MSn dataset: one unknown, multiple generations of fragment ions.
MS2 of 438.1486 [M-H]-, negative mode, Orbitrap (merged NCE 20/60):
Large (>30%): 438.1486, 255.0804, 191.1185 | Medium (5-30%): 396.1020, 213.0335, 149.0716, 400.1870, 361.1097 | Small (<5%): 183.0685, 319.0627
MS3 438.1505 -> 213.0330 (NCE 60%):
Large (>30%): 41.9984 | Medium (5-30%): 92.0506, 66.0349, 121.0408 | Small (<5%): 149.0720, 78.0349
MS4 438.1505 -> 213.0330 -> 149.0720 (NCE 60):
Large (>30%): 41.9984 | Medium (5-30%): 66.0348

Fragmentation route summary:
C23H24N3O4S- -(C15H15NO)-> C8H9N2O3S- -(O2S)-> C8H9N2O-
{"formula": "C23H25N3O4S", "smiles": "CC(C)N1CCCn2cc(S(=O)(=O)Nc3ccc(Oc4ccccc4)cc3)cc2C1=O", "name": "1-OXO-N-(4-PHENOXYPHENYL)-2-(PROPAN-2-YL)-1H,2H,3H,4H,5H-PYRROLO[1,2-A][1,4]DIAZEPINE-8-SULFONAMIDE"}
